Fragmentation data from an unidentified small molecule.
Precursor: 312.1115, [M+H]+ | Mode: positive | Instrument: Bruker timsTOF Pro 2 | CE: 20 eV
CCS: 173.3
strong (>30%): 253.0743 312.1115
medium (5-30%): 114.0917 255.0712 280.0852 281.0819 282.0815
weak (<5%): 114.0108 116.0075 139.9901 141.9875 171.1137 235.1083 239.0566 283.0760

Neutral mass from [M+H]+: 312.1115 - 1.0073 = 311.1042 Da.
40 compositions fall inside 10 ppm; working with C14H18ClN3O3 (+1.8 ppm; RDBE 7).
Fragment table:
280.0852 C13H15ClN3O2+, loss of methanol (CH4O)
253.0743 C12H14ClN2O2+, loss of C2H5NO
171.1137 C8H15N2O2+, loss of C6H4ClNO
139.9901 C6H3ClNO+, loss of C8H16N2O2
114.0917 C6H12NO+, loss of C8H7ClN2O2
114.0108 C5H5ClN+, loss of C9H14N2O3
Everything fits CNC(=O)C1(COC)CCCN1C(=O)c1ccncc1Cl, a C14H18ClN3O3 molecule.
